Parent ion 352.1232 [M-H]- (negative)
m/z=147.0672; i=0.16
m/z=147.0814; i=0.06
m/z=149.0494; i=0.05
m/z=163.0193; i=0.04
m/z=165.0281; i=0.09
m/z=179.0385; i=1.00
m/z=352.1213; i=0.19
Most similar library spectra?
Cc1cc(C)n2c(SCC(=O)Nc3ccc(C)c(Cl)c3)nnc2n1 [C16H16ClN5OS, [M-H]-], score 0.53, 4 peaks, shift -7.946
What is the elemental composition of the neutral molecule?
C18H19N5OS
Canonical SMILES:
Cn1ncc2c(SCC(=O)NC3CCCc4ccccc43)ncnc21
MS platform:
Bruker timsTOF Pro 2
Energy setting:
stepped 20/40/60 eV
Collision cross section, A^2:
182.8
